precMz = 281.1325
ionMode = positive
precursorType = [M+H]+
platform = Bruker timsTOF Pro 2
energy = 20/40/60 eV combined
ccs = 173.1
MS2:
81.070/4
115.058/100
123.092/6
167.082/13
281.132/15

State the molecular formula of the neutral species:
C14H20N2O2S
Which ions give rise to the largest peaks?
167.082 C8H11N2O2+, 123.092 C7H11N2+, 115.058 C6H11S+, 81.070 C6H9+
Report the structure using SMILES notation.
CN(C)c1cc(C(=O)OCC2CCSCC2)ccn1
Known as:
(thian-4-yl)methyl 2-(dimethylamino)pyridine-4-carboxylate
